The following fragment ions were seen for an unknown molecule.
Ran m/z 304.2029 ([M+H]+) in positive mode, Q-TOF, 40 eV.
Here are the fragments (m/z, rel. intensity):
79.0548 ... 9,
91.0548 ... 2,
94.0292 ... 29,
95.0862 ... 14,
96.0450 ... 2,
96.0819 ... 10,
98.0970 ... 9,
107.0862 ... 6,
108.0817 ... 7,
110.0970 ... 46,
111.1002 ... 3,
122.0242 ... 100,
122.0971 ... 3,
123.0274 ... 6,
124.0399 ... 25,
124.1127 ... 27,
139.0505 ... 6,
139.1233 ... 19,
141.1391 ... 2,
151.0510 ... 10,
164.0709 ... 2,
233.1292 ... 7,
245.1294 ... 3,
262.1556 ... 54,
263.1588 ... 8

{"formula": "C17H25N3O2", "smiles": "CC(C)Oc1cncc(C(=O)N2CCC3(CCCNC3)C2)c1", "name": "2-[5-(propan-2-yloxy)pyridine-3-carbonyl]-2,7-diazaspiro[4.5]decane"}
